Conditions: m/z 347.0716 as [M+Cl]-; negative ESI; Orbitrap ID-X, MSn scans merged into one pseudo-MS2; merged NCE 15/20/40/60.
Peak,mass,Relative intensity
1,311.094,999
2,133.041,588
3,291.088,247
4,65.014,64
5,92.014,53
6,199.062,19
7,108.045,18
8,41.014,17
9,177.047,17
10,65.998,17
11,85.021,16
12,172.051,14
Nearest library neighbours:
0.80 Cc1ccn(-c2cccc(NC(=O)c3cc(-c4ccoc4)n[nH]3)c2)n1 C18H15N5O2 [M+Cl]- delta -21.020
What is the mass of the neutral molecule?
312.1023
Which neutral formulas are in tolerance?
C16H13FN4O2 (-0.2 ppm), C9H13FN10S (-2.4 ppm), C11H13F5N4O (+4.0 ppm), C12H22Cl2N2O3 (+4.6 ppm); 26 CHNOPSFCl formulas within 5 ppm
Assigned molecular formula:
C16H13FN4O2
Which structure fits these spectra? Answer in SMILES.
c1cc(O)cc(Nc2ncc(F)c(Nc3cccc(O)c3)n2)c1
